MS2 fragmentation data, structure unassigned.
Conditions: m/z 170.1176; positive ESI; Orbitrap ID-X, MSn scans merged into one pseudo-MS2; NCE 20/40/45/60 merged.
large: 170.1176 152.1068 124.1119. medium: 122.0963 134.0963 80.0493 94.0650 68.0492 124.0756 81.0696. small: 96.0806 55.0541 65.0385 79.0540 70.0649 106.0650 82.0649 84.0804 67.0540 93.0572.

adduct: [M+H]+
formula: C9H15NO2
smiles: O=C(O)C1CC2CCCCN2C1
name: octahydroindolizine-2-carboxylic acid
